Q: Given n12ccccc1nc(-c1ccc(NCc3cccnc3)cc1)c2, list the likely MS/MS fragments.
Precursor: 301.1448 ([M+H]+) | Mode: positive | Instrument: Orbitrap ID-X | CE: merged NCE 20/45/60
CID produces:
>30%	182.0836; 209.0946; 301.1448
5-30%	93.0570; 208.0868
<5%	131.0600; 169.0758; 181.0758
